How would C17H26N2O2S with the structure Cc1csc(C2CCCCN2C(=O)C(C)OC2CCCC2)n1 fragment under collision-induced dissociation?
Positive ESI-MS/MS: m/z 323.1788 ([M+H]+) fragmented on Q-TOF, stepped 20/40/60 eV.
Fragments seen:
dominant (> 30 %): m/z 255.1174, 323.1792
intermediate (5–30 %): m/z 84.0812, 95.0857, 100.0218, 112.0220, 114.0376, 166.0693, 183.0959, 209.1112, 237.1066
minor (≤ 5 %): m/z 138.0378
Collision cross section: 175.2
